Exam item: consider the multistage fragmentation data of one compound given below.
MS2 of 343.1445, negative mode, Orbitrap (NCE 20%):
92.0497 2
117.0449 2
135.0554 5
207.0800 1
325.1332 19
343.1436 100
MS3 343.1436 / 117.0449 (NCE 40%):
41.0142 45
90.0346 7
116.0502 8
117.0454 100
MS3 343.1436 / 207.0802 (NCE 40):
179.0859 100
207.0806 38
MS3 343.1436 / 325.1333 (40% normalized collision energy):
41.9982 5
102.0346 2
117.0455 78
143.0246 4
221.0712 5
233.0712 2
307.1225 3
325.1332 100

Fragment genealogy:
C22H19N2O2-, minus C15H14O2 gives C7H5N2-
C22H19N2O2-, minus C7H8N2O gives C15H11O-
C22H19N2O2-, minus H2O gives C22H17N2O-
Question: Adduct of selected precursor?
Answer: [M-H]-
Question: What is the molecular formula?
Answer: C22H20N2O2
Question: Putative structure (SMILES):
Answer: NC(=O)c1ccccc1NC(=O)c1ccccc1CCc1ccccc1
